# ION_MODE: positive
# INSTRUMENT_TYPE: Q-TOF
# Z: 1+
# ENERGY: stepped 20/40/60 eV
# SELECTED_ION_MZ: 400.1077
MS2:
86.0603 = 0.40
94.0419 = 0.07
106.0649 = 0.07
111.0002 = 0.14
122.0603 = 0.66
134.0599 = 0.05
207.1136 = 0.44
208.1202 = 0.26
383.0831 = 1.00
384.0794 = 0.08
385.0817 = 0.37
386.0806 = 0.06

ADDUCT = [M+NH4]+
NEUTRAL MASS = 382.0754
PRECURSOR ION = C17H23ClN3O4S+
FRAGMENTS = 383.0831 C17H20ClN2O4S+, 207.1136 C11H15N2O2+, 122.0603 C7H8NO+, 111.0002 C6H4Cl+, 86.0603 C4H8NO+
FORMULA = C17H19ClN2O4S
GROUPS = amide; aniline nitrogen; sulfonamide; benzene ring; aryl chloride
SMILES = CCNC(=O)COc1ccc(N(C)S(=O)(=O)c2ccc(Cl)cc2)cc1
NAME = N-ethyl-2-[4-(N-methyl-4-chlorobenzenesulfonamido)phenoxy]acetamide
